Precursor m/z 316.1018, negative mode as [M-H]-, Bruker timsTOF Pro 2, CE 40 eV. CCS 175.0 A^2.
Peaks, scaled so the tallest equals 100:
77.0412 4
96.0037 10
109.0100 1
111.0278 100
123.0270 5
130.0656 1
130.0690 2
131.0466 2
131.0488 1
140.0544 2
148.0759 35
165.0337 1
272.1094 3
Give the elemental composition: C17H19NO3S. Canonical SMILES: c1cc(CCC(=O)NCC(C)c2cccs2)ccc1C(=O)O.
